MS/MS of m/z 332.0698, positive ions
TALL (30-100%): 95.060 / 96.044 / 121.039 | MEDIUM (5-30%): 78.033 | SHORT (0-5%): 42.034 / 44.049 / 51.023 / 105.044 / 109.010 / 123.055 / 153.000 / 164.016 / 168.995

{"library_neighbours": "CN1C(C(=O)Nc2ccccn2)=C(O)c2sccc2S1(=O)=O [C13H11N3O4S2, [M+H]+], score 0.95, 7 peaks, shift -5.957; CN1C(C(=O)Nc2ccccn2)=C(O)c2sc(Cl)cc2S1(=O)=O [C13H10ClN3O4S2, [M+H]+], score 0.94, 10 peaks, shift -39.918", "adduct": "[M+H]+", "candidate_formulas": "C15H13N3O4S (-0.5 ppm), C13H15FNO6P (+1.3 ppm), C12H17ClF3NO2S (+1.4 ppm), C15H10F5NO2 (-2.0 ppm), C9H15ClF5NO4 (+4.7 ppm); 42 CHNOPSFCl formulas within 5 ppm", "formula": "C15H13N3O4S", "fragments": "121.039 C6H5N2O+; 95.060 C5H7N2+; 78.033 C5H4N+", "class": "Organoheterocyclic compounds / Benzothiazines", "smiles": "C1(O)=C(C(=O)Nc2ccccn2)N(C)S(=O)(=O)c2ccccc21", "name": "piroxicam", "instrument": "Orbitrap ID-X", "collision_energy": "NCE 60%"}
